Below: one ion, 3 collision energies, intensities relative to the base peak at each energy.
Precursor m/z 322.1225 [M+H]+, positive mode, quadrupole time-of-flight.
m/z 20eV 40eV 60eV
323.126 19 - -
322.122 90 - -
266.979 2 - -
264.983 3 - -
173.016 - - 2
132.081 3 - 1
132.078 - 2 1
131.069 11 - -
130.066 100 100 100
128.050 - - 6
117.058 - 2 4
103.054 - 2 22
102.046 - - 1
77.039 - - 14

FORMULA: C15H19N3O3S
SMILES: CS(=O)(=O)N1CCN(C(=O)Cn2ccc3ccccc32)CC1
